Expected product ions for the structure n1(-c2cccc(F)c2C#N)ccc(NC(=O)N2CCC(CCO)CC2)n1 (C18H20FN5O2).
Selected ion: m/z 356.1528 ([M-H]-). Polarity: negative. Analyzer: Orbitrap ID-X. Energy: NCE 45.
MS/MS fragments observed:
peak_mz Height label
41.9981 36 CNO-
65.0140 19 C3HN2-
108.0198 26 C4H2N3O-
126.0917 8 C7H12NO-
136.0198 76
159.0358 14 C9H4FN2-
176.0260 9
184.0308 71 C10H3FN3-
200.0497 100
201.0574 32 C10H6FN4-
227.0367 55
356.1523 15 C18H19FN5O2-
